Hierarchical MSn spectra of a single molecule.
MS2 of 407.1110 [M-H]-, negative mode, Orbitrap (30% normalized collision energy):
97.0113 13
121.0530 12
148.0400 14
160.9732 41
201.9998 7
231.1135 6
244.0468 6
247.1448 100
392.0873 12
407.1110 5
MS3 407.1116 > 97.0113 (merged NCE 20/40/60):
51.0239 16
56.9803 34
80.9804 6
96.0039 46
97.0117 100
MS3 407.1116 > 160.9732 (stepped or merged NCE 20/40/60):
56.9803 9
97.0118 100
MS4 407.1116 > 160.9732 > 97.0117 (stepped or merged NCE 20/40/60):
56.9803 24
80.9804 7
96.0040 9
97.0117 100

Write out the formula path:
C19H23N2O4S2- -(C14H18N2O4S)-> C5H5S-
C19H23N2O4S2- -(C14H18N2O2)-> C5H5O2S2- -(O2S)-> C5H5S-
FORMULA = C19H24N2O4S2
SMILES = COc1ccc(NC(=O)C2CCCN(S(=O)(=O)c3ccc(C)s3)C2)cc1C
